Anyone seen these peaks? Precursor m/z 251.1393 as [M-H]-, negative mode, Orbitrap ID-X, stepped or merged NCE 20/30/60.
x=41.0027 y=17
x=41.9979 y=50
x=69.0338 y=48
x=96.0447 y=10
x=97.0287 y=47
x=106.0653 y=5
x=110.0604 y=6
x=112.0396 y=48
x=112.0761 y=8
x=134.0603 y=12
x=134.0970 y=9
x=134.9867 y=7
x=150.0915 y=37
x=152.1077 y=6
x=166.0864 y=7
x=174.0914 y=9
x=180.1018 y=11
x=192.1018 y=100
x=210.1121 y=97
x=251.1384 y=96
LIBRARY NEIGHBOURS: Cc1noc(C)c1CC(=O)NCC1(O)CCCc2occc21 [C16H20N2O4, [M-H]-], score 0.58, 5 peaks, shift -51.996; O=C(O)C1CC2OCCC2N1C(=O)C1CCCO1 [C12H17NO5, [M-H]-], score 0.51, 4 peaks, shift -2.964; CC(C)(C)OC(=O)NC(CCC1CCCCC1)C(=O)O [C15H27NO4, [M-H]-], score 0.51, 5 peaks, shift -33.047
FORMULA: C13H20N2O3
FRAGMENTS: 210.1121 C11H16NO3-; 192.1018 C11H14NO2-; 41.9979 CNO-
NEUTRAL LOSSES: C2H3N (acetonitrile) to 210.1121
RDBE: 5
SMILES: Cc1noc(C)c1CC(=O)NC1(CO)CCCC1
